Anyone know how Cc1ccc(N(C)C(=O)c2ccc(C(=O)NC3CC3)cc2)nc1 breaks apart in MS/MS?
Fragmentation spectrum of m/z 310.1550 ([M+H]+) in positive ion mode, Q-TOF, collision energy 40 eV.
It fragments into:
strong (>30%): 160.077 [C10H10NO+] 188.071 [C11H10NO2+] 201.103 [C12H13N2O+] 117.058 [C8H7N+] 173.108 [C11H13N2+] 104.026 132.021
medium (5-30%): 115.055
CCS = 182.4
